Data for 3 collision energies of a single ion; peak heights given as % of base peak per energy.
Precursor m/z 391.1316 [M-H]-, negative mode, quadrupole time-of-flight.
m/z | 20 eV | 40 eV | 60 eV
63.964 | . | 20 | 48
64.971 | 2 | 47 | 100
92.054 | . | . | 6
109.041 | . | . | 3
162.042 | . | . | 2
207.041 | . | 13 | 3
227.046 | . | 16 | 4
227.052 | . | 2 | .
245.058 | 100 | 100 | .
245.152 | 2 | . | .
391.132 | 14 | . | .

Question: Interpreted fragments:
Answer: 207.041 C7H9F2N2OS-; 64.971 HO2S-; 63.964 O2S-
Question: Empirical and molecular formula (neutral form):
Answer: C17H23F3N2O3S
Question: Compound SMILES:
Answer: O=S(=O)(CCc1ccc2c(c1)CCO2)NC1CCN(CC(F)(F)F)CC1
